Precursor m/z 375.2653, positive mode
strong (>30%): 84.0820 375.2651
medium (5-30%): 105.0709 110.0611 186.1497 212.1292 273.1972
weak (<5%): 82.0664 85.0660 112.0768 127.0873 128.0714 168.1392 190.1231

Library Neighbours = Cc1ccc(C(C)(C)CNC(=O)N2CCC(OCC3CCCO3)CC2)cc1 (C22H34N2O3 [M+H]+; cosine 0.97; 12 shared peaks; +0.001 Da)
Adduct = [M+H]+
Formula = C22H34N2O3
Fragments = 273.1972 C17H25N2O+; 212.1292 C11H18NO3+; 186.1497 C10H20NO2+; 110.0611 C6H8NO+; 84.0820 C5H10N+
Groups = urea, benzene ring, piperidine
Smiles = Cc1cccc(C(C)(C)CNC(=O)N2CCC(OCC3CCCO3)CC2)c1
Instrument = Bruker timsTOF Pro 2
Collision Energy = 20/40/60 eV combined
Ccs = 191.1
